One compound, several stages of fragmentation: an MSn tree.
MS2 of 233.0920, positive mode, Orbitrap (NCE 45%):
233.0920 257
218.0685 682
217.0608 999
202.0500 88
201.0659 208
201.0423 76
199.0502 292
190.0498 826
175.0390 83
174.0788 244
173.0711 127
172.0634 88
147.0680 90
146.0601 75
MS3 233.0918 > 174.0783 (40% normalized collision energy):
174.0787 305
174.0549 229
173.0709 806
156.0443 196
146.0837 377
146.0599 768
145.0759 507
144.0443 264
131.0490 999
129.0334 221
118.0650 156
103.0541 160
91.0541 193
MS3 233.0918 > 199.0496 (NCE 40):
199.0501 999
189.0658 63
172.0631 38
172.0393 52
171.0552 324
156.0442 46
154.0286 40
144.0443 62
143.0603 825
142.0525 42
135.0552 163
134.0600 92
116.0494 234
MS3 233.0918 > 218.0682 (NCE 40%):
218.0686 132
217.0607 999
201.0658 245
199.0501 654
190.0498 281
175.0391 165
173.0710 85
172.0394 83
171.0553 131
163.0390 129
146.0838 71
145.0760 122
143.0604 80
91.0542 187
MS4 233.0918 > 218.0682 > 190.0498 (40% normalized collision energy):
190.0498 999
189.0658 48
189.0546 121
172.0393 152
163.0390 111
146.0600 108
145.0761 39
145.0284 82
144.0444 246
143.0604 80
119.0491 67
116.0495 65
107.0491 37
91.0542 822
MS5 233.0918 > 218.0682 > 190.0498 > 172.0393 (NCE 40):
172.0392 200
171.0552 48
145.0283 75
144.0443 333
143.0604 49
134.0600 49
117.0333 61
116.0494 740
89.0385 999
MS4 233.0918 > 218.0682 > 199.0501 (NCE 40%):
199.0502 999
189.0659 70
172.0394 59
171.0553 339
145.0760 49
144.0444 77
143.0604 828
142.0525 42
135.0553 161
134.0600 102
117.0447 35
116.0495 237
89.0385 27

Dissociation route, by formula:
C12H13N2O3+ -(C2H3O2)-> C10H10N2O+
C12H13N2O3+ -(CH6O)-> C11H7N2O2+
C12H13N2O3+ -(CH3)-> C11H10N2O3+ -(CH2N)-> C10H8NO3+ -(H2O)-> C10H6NO2+
C12H13N2O3+ -(CH3)-> C11H10N2O3+ -(H3O)-> C11H7N2O2+
1. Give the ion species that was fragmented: [M+H]+
2. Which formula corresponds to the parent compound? C12H12N2O3
3. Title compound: 4-methoxy-3-(1-methyl-1H-pyrazol-5-yl)benzoic acid
4. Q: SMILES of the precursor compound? COc1ccc(C(=O)O)cc1-c1ccnn1C
